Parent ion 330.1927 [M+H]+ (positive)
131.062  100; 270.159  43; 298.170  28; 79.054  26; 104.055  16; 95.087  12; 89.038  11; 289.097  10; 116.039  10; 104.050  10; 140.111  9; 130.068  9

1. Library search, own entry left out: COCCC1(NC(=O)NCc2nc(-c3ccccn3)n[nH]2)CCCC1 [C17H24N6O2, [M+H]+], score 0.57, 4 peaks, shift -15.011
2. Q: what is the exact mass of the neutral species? 329.1852
3. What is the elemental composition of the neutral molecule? C17H23N5O2
4. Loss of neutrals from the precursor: CH4O (methanol) to 298.170
5. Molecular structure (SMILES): c1cc(CNC(=O)CC2CCC(OC)CC2)ccc1-c1nnn[nH]1
6. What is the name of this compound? 2-(4-methoxycyclohexyl)-N-{[4-(1H-1,2,3,4-tetrazol-5-yl)phenyl]methyl}acetamide
7. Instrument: Bruker timsTOF Pro 2
8. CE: stepped 20/40/60 eV
